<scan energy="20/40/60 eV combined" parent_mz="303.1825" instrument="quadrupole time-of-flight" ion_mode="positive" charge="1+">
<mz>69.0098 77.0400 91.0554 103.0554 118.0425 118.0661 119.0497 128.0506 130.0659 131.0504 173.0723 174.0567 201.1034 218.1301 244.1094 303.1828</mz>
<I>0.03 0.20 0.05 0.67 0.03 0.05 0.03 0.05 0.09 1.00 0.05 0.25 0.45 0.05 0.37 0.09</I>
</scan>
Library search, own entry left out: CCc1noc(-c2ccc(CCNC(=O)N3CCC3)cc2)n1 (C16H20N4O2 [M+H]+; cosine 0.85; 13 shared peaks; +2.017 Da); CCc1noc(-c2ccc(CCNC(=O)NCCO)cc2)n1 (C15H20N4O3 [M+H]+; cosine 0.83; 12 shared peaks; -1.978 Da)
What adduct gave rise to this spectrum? [M+H]+
Formula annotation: C16H22N4O2
What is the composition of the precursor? C16H23N4O2+
Peak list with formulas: 201.1034 C12H13N2O+, 131.0504 C9H7O+, 103.0554 C8H7+
Key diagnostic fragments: 91.0554 = benzyl/tropylium, 77.0400 = phenyl
Which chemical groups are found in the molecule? urea; benzene ring
Structure, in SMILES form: CCc1noc(-c2ccc(CCNC(=O)NC(C)C)cc2)n1
